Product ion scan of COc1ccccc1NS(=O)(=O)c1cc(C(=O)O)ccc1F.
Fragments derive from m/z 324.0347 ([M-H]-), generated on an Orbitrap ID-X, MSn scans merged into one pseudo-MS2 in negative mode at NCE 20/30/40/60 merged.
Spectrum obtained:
75.024=15[C6H3-] 94.022=11[C6H3F-] 95.030=79[C6H4F-] 107.038=100[C6H5NO-] 109.010=6[C6H2FO-] 111.024=7 122.061=52[C7H8NO-] 157.983=15 158.992=40[C6H4FO2S-] 181.053=15 186.022=25[C7H8NO3S-] 200.052=11 216.082=9 265.021=19[C12H8FNO3S-] 280.044=80[C13H11FNO3S-] 324.034=43[C14H11FNO5S-]
